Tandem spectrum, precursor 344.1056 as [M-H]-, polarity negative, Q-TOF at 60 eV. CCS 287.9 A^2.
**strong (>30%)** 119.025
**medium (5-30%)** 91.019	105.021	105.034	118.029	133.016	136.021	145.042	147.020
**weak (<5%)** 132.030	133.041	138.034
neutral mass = 345.1125
precursor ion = C17H15FN3O4-
formula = C17H16FN3O4
groups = phenol, methoxy, aniline nitrogen, benzene ring, aryl fluoride
smiles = COc1ccc(-c2noc(NCc3ccc(O)c(F)c3)n2)cc1OC
